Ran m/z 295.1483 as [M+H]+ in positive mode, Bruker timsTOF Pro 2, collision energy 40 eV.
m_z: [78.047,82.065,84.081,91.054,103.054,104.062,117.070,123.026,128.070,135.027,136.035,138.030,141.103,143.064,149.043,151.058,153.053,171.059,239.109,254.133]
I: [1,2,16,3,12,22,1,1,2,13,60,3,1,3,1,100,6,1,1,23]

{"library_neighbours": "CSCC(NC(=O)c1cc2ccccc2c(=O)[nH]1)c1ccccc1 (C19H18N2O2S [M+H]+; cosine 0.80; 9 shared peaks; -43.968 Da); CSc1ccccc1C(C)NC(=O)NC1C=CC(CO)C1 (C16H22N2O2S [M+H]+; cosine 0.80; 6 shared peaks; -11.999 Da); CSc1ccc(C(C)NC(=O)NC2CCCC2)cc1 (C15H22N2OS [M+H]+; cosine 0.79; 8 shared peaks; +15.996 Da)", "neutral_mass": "294.1402", "formula": "C15H22N2O2S", "precursor_ion": "C15H23N2O2S+", "fragments": "151.058 C9H11S+, 136.035 C8H8S+, 104.062 C8H8+", "diagnostic_ions": "91.054 = benzyl/tropylium", "smiles": "CSc1ccc(C(C)NC(=O)N2CCC(C)(O)C2)cc1", "name": "3-hydroxy-3-methyl-N-[(1R)-1-[4-(methylsulfanyl)phenyl]ethyl]pyrrolidine-1-carboxamide"}
